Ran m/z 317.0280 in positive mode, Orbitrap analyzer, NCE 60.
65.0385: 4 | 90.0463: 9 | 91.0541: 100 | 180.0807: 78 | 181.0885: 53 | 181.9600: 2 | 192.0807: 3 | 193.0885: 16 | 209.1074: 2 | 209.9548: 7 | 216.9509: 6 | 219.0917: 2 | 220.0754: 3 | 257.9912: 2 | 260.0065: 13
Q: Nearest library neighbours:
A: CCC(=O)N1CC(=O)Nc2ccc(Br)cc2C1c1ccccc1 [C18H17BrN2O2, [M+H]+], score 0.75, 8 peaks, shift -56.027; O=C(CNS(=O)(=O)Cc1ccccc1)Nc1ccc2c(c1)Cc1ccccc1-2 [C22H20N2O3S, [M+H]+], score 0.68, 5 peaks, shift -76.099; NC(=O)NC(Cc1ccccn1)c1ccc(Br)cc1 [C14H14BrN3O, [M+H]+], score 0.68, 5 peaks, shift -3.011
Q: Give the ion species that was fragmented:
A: [M+H]+
Q: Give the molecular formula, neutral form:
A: C15H13BrN2O
Q: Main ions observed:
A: 260.0065 C13H11BrN+; 193.0885 C14H11N+; 181.0885 C13H11N+; 180.0807 C13H10N+; 91.0541 C7H7+
Q: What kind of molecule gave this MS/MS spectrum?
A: Amino acids, peptides, and analogues
Q: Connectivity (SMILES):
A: O=C1CNC(c2ccccc2)c2cc(Br)ccc2N1
